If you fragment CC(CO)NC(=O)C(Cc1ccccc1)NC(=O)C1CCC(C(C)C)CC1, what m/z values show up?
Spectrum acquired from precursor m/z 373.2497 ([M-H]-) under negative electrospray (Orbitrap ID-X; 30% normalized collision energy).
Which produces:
204.101 100 C12H14NO2-
168.138 19 C10H18NO-
202.086 6 C12H12NO2-
146.060 5 C9H8NO-
41.998 3 CNO-
174.091 3 C11H12NO-
373.248 2 C22H33N2O3-
